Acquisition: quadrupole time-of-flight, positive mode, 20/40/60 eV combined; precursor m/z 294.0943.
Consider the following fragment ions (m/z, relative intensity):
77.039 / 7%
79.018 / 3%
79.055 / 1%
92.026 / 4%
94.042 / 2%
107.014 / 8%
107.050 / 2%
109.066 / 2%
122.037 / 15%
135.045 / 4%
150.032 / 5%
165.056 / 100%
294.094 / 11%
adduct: [M+H]+
formula: C15H13F2NO3
smiles: COc1ccc(OC)c(C(=O)Nc2cc(F)ccc2F)c1
